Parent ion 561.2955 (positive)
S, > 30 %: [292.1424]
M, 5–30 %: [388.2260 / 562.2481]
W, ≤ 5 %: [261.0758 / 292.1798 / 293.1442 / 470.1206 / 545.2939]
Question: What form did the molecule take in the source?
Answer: [2M+Na]+
Question: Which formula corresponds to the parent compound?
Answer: C16H19N3O
Question: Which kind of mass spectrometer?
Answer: Bruker timsTOF Pro 2
Question: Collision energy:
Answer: 40 eV
Question: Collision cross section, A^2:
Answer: 254.5
